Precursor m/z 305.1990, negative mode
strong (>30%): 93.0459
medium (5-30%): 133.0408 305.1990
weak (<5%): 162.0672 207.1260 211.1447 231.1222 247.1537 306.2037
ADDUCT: [M-H]-
NEUTRAL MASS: 306.2056
FORMULA: C16H26N4O2
FRAGMENTS: 133.0408 C7H5N2O-, 93.0459 C5H5N2-
GROUPS: amide, alcohol, tertiary amine, pyridine, piperazine
SMILES: CCC1CN(CC(=O)Nc2cccnc2)CCN1CC(C)O
NAME: 2-[3-ethyl-4-(2-hydroxypropyl)piperazin-1-yl]-N-(pyridin-3-yl)acetamide
INSTRUMENT: Bruker timsTOF Pro 2
COLLISION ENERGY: 40 eV
CCS: 181.5
